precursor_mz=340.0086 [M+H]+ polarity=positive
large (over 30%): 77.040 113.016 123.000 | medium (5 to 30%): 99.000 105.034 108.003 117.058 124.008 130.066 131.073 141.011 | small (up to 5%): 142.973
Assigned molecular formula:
C11H14ClNO5S2
Formula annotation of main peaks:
123.000 C7H4Cl+; 113.016 C6H6Cl+; 77.040 C6H5+
Proposed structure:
Cc1c(C(=O)O)cc(Cl)cc1S(=O)(=O)NCC[S+](C)[O-]
Which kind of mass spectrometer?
Bruker timsTOF Pro 2
Collision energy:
60 eV
CCS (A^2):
174.0
